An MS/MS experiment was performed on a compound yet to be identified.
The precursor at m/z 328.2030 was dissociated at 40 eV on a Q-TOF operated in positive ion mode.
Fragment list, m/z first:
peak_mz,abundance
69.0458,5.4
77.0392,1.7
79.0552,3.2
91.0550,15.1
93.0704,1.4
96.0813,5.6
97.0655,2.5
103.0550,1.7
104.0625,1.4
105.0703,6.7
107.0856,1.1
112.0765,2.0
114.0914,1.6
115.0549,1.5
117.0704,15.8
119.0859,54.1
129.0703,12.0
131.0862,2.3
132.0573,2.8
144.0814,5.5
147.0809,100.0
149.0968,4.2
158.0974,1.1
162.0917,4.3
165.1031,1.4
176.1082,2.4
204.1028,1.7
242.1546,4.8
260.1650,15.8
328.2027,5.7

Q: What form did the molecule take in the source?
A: [M+H]+
Q: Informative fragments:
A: 91.0550 = benzyl/tropylium
Q: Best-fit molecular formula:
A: C19H25N3O2
Q: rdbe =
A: 9
Q: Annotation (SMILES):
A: OC1CC(Cn2ccnc2)CC1NCc1cccc2c1COCC2
